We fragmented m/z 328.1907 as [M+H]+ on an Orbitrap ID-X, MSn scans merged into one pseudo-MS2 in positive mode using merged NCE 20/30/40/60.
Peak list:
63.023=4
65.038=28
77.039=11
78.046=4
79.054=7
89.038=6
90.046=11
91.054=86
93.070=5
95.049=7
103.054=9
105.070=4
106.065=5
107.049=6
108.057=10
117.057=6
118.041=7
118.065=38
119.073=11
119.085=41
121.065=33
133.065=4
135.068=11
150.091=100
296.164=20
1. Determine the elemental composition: C20H25NO3
2. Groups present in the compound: amide; methoxy; benzene ring
3. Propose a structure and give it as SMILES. CCC(C(=O)NCC(OC)c1ccccc1OC)c1ccccc1
